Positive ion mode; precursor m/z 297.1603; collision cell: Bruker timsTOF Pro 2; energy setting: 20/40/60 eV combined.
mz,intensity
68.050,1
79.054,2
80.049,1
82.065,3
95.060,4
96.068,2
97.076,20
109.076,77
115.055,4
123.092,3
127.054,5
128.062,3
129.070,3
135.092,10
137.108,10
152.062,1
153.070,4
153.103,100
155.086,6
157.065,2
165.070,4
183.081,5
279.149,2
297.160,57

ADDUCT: [M+H]+
NEUTRAL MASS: 296.1525
PRECURSOR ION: C18H21N2O2+
FRAGMENTS: 153.103 C8H13N2O+; 137.108 C8H13N2+; 135.092 C8H11N2+; 109.076 C6H9N2+; 97.076 C5H9N2+
FORMULA: C18H20N2O2
RDBE: 10
GROUPS: alcohol, benzene ring, pyrazole
SMILES: n1c(C)cc(C)n1CC(O)COc1cccc2ccccc12
NAME: 1-(3,5-dimethyl-1H-pyrazol-1-yl)-3-(naphthalen-1-yloxy)propan-2-ol
